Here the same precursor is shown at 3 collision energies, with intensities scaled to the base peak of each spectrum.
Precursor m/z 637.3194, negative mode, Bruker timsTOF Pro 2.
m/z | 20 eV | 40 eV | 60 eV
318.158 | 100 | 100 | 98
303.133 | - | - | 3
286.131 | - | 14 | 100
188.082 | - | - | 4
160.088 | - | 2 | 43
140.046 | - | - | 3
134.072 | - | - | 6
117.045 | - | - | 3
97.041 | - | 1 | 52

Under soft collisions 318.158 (C15H20N5O3-) leads; under hard collisions 286.131 (C14H16N5O2-) leads.
Question: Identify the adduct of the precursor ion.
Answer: [2M-H]-
Question: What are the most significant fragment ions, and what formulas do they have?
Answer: 318.158 C15H20N5O3-; 286.131 C14H16N5O2-; 160.088 C9H10N3-; 97.041 C4H5N2O-
Question: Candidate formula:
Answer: C15H21N5O3
Question: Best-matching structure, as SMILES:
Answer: COCCn1ncc2c1C(NC(=O)c1cn(C)c(=O)[nH]1)CCC2
